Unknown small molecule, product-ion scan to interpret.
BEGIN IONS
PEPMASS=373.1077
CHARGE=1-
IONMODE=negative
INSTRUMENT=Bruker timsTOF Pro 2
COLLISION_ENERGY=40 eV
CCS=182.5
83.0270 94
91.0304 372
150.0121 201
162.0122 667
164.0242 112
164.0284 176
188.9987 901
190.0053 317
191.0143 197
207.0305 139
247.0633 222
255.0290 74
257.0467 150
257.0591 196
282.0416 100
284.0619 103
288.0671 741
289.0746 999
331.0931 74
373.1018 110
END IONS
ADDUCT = [M-H]-
NEUTRAL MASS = 374.1146
PRECURSOR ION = C18H18ClN4O3-
FRAGMENTS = 331.0931 C16H16ClN4O2-, 91.0304 C5H3N2-
FORMULA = C18H19ClN4O3
RDBE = 11
GROUPS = amide, methoxy, benzene ring, indole, pyrrolidine, aryl chloride
SMILES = COC1CC(c2nnc(C)o2)N(C(=O)Cc2c[nH]c3ccc(Cl)cc23)C1
